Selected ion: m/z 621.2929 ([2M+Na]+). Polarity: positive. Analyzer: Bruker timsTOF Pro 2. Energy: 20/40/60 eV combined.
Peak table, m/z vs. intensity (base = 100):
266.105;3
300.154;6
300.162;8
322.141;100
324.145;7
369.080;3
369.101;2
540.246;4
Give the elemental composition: C18H21NO3. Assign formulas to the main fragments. 322.141 C18H21NNaO3+.
